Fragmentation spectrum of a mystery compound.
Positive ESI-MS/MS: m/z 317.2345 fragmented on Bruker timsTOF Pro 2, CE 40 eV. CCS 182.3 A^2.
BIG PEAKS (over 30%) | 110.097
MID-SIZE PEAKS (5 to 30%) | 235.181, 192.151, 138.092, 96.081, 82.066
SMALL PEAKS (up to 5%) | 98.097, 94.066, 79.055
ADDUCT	[M+H]+
FORMULA	C18H28N4O
SMILES	Cc1cnn(CC2CCCCN2Cc2ncc(C(C)(C)C)o2)c1
